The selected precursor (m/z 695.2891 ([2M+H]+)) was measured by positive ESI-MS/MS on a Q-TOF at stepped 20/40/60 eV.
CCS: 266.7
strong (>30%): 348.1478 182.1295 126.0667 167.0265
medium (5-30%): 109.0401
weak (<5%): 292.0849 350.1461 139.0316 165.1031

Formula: C18H22ClN3O2
Fragments: 348.1478 C18H23ClN3O2+; 292.0849 C14H15ClN3O2+; 182.1295 C9H16N3O+; 167.0265 C9H8ClO+; 126.0667 C5H8N3O+; 109.0401 C5H5N2O+
Smiles: Cc1cc(C(=O)NC2CCOc3c(Cl)cccc32)nn1C(C)(C)C
Name: 1-tert-butyl-N-(8-chloro-3,4-dihydro-2H-1-benzopyran-4-yl)-5-methyl-1H-pyrazole-3-carboxamide
